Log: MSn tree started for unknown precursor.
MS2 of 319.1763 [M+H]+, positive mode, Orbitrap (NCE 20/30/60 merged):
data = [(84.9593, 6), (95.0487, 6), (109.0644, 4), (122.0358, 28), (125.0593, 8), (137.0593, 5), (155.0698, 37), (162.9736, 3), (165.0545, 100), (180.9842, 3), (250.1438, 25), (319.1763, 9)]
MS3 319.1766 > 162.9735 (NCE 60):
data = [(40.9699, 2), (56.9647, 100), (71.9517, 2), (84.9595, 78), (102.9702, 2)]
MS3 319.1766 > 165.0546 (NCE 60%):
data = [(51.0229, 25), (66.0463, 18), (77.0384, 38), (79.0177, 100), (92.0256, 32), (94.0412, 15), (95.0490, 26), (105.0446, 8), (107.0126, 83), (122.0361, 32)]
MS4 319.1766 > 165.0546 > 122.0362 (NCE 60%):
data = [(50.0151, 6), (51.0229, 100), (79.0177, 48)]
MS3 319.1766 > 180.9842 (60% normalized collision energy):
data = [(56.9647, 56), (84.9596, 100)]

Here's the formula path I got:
C16H23N4O3+ -(C7H14N4)-> C9H9O3+ -(C2H3O)-> C7H6O2+
Q: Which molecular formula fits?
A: C16H22N4O3
Q: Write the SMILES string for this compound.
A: COc1cc(OC)cc(C(=O)NC(Cn2nccn2)C(C)C)c1
